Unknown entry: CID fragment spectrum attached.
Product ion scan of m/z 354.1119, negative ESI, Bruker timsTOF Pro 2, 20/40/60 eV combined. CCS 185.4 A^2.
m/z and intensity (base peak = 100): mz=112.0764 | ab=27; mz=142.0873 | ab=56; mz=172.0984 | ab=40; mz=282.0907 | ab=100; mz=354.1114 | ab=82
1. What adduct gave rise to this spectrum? [M-H]-
2. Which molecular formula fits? C17H22ClNO5
3. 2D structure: C(=O)(O)CCN(C(=O)COCc1ccccc1Cl)C1CCOCC1
